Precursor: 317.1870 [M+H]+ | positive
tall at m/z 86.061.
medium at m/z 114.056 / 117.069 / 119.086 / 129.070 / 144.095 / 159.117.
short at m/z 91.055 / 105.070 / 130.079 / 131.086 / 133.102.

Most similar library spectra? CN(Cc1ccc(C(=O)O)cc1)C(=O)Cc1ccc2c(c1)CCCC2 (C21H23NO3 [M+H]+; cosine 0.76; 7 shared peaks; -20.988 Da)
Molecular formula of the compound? C18H24N2O3
Which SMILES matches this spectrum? Cc1ccc(C)c(C2CCCN2C(=O)CN2CCOCC2=O)c1
What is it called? 4-{2-[2-(2,5-dimethylphenyl)pyrrolidin-1-yl]-2-oxoethyl}morpholin-3-one
MS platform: Bruker timsTOF Pro 2
CE: 60 eV
CCS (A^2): 169.1
